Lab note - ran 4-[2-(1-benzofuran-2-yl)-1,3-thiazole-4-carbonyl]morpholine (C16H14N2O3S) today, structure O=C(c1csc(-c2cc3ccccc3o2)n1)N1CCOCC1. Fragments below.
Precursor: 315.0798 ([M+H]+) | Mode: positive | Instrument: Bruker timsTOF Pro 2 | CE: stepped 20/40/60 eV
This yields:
<5%: [101.0394 [C8H5+] / 121.0112 / 230.0081]
5-30%: [143.0374 / 149.0063 / 200.0170 [C11H6NOS+]]
>30%: [156.0453 / 228.0119 [C12H6NO2S+] / 315.0802 [C16H15N2O3S+]]
